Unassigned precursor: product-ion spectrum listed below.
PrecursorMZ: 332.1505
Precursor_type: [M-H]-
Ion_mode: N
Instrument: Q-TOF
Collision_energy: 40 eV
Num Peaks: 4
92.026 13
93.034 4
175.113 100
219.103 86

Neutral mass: 333.1576. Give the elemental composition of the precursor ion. C18H22NO5-. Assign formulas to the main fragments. 219.103 C13H15O3-; 175.113 C12H15O-; 92.026 C6H4O-. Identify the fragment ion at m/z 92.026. C6H4O-. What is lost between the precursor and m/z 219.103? C5H7NO2. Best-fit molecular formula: C18H23NO5. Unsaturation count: 8. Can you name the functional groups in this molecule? carboxylic acid, amide, benzene ring, morpholine. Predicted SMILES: O=C(O)C1COCCN1C(=O)c1cccc(OC2CCCCC2)c1.
